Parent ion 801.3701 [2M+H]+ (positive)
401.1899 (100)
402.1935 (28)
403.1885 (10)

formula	C22H28N2O3S
smiles	CC(C)c1ccc(C(=O)Nc2ccc(N3CCCS3(=O)=O)cc2)c(C(C)C)c1
name	N-[4-(1,1-dioxo-1lambda6,2-thiazolidin-2-yl)phenyl]-2,4-bis(propan-2-yl)benzamide
instrument	Bruker timsTOF Pro 2
collision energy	20 eV
ccs	290.0
